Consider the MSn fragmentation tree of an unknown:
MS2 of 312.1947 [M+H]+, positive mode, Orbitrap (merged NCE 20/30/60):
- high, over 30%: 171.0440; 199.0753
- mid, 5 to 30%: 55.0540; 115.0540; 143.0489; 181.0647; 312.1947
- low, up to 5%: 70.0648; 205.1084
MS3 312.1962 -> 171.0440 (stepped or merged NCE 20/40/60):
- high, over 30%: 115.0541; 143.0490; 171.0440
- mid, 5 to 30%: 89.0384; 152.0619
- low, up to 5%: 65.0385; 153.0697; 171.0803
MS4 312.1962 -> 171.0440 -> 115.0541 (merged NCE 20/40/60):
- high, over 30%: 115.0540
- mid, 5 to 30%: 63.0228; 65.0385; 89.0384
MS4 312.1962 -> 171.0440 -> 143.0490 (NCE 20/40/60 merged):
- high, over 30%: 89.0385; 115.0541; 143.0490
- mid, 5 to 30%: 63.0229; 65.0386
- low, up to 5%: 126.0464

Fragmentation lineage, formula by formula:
C20H26NO2+ -(C9H19N)-> C11H7O2+ -(C2O2)-> C9H7+
C20H26NO2+ -(C9H19N)-> C11H7O2+ -(CO)-> C10H7O+
1. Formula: C20H25NO2
2. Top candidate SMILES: CCOc1ccc2ccccc2c1C(=O)NC1CCCCCC1
